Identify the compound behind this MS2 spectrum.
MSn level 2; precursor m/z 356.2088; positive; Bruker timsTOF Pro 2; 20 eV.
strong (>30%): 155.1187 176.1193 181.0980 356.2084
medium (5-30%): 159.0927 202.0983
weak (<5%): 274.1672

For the [M+H]+ case the neutral comes to 356.2088 - 1.0073 = 355.2015 Da.
Within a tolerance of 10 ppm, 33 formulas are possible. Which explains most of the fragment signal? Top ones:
C11H27ClFN9O +1.2 ppm, 100%
C16H26FN5O3 -1.3 ppm, 100%
C19H25N5O2 +2.0 ppm, 100%
Tied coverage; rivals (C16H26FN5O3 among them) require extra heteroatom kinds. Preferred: C19H25N5O2, +2.0 ppm, RDBE 10.
Breaking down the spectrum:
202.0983 C11H12N3O+, loss of C8H14N2O
181.0980 C9H13N2O2+, loss of C10H13N3
176.1193 C10H14N3+, loss of C9H12N2O2
159.0927 C10H11N2+, loss of C9H15N3O2
155.1187 C8H15N2O+, loss of C11H11N3O
Fragment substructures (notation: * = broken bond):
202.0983 *C(=O)NCCc1nn(C)c2ccccc12
181.0980 *C(=O)N1CC(NC(=O)C2CCC2)C1
176.1193 *NCCc1nn(C)c2ccccc12
159.0927 *CCc1nn(C)c2ccccc12
The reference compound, Cn1nc(CCNC(=O)N2CC(NC(=O)C3CCC3)C2)c2ccccc21, has the formula C19H25N5O2.
